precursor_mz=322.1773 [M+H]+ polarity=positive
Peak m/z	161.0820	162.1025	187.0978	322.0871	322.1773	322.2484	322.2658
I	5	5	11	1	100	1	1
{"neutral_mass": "321.1702", "candidate_formulas": "C9H20F5N7 (0.0 ppm), C13H24FN3O5 (+0.1 ppm), C17H19N7 (-0.5 ppm), C9H23N9O2S (+1.5 ppm), C16H29ClFNS (+2.2 ppm); 13 CHNOPSFCl formulas within 5 ppm", "formula": "C17H19N7", "smiles": "c1nc2c(c(N3CCN(c4ncnc5[nH]ccc45)CC3)n1)CCC2", "instrument": "Orbitrap ID-X", "collision_energy": "NCE 20"}
